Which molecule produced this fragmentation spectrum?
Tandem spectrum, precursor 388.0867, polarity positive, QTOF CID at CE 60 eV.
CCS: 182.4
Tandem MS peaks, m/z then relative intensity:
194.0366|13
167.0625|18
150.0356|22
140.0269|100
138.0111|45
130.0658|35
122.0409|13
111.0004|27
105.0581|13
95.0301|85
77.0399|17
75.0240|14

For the [M+H]+ case the neutral comes to 388.0867 - 1.0073 = 387.0794 Da.
Of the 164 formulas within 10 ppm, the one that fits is C19H15ClFN3O3 (+2.1 ppm, RDBE 13).
Going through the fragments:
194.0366 C10H9ClNO+, loss of C9H7FN2O2
95.0301 C6H4F+, loss of C13H12ClN3O3
Give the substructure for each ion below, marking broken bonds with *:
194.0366 *C1CC(=O)N(c2ccc(Cl)cc2)C1
95.0301 *c1cccc(F)c1
The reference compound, O=C1CC(c2nc(COc3cccc(F)c3)no2)CN1c1ccc(Cl)cc1, has the formula C19H15ClFN3O3.
